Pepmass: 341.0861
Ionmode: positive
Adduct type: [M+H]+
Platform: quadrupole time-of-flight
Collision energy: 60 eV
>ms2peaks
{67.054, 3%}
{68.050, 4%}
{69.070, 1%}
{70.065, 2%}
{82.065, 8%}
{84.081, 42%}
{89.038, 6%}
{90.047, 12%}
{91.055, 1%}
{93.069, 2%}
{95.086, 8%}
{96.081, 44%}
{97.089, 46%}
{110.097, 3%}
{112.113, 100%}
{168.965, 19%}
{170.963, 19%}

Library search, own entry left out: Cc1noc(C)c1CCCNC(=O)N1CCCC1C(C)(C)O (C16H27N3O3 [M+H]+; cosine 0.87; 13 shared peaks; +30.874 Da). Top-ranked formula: C15H21BrN2O2. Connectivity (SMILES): CC(C)(O)C1CCCN1C(=O)NCc1ccc(Br)cc1.
